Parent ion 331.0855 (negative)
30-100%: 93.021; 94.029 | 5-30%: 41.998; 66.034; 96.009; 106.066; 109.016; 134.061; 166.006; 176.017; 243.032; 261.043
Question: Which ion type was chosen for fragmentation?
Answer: [M-H]-
Question: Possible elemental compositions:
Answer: C17H17ClN2O3 (0.0 ppm), C12H17ClF4N2O2 (+3.9 ppm), C15H16N4O3S (-4.6 ppm); 38 CHNOPSFCl formulas within 5 ppm
Question: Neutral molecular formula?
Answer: C17H17ClN2O3
Question: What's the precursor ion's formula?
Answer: C17H16ClN2O3-
Question: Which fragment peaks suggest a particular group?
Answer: 41.998 = cyanate
Question: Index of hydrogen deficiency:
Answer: 10
Question: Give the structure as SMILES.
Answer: Cc1ccc(Cl)cc1NC(=O)c1ccnc(OC2CCOC2)c1
Question: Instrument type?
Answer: Orbitrap ID-X
Question: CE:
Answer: NCE 60%
